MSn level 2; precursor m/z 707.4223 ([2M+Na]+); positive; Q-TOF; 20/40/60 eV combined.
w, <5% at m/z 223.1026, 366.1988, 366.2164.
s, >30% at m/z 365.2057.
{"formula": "C18H26N6O"}
